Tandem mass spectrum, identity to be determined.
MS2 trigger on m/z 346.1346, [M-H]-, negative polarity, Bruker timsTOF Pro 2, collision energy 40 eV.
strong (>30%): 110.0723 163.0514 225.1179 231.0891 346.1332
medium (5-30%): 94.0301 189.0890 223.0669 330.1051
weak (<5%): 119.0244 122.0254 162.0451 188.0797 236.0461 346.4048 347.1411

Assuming [M-H]-, subtracting the adduct gives 346.1346 + 1.0073 = 347.1419 Da for the neutral.
Mass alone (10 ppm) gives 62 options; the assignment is C16H21N5O2S, error +0.8 ppm, RDBE 9.
Fragment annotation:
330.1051 C15H16N5O2S-, loss of CH4
225.1179 C10H17N4S-, loss of C6H3NO2
223.0669 C9H11N4OS-, loss of C7H9NO
163.0514 C8H7N2O2-, loss of C8H13N3S
122.0254 C6H4NO2-, loss of C10H16N4S
119.0244 C6H3N2O-, loss of C10H17N3OS
94.0301 C5H4NO-, loss of C11H16N4OS
Suggested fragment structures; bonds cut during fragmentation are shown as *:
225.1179 *N1CCN(c2nc(C(C)(C)C)ns2)CC1
122.0254 *C(=O)c1ccc(=O)[nH]c1
94.0301 *c1ccc(=O)[nH]c1
Hence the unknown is C1CN(C(=O)c2ccc(=O)[nH]c2)CCN1c1nc(C(C)(C)C)ns1, corresponding to C16H21N5O2S.
